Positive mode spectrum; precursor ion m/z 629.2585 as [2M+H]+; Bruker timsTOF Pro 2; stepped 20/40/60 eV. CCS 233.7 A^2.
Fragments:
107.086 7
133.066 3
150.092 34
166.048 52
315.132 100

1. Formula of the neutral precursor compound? C15H17F3N2O2
2. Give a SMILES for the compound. Cc1cccc(C(=O)NC2CC(=O)N(CC(F)(F)F)C2)c1C
3. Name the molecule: 2,3-dimethyl-N-[5-oxo-1-(2,2,2-trifluoroethyl)pyrrolidin-3-yl]benzamide
